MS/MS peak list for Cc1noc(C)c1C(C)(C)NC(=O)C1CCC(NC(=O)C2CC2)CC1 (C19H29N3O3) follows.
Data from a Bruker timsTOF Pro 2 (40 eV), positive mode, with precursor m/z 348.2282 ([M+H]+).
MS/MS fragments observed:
79.0540 , 3
80.0497 , 3
81.0697 , 9
83.0855 , 9
86.0602 , 10
96.0813 , 60
97.0651 , 3
98.0966 , 7
126.0919 , 45
138.0919 , 100
166.1232 , 31
194.1171 , 3
